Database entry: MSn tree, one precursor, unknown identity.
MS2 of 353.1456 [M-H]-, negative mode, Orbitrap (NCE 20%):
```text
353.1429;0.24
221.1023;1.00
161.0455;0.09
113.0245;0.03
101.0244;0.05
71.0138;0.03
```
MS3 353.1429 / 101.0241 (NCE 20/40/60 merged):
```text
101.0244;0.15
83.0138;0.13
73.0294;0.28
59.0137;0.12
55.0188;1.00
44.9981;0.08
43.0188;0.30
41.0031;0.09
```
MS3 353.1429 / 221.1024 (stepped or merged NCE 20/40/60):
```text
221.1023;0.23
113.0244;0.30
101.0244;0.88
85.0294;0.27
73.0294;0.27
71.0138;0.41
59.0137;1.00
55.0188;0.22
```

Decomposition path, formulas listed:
C14H25O10-, minus C10H20O7 gives C4H5O3-
C14H25O10-, minus C5H8O4 gives C9H17O6-
formula: C14H26O10
smiles: CCCOC1OC(CO)C(O)C(O)C1OC1OCC(O)C(O)C1O
